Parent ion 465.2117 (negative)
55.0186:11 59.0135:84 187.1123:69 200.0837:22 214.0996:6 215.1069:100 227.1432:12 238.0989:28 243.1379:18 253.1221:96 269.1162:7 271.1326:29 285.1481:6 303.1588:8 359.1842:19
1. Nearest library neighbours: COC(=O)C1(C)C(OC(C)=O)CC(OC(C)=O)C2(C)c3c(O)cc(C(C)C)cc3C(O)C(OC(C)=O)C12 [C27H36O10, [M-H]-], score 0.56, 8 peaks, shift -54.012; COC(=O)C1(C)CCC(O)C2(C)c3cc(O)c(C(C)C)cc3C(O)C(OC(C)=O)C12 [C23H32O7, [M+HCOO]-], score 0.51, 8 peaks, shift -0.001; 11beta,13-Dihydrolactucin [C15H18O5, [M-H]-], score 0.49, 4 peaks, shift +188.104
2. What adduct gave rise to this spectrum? [M+HCOO]-
3. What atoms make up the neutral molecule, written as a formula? C23H32O7
4. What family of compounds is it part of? Prenol lipids / Diterpenoids
5. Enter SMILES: C1CC(C)(C(=O)OC)C2C(OC(C)=O)C(O)c3cc(C(C)C)cc(O)c3C2(C)C1O
6. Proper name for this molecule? Methyl 6-(acetyloxy)-1,7,11-trihydroxyabieta-8(14),9(11),12-trien-18-oate
7. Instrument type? Orbitrap ID-X
8. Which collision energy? NCE 60%
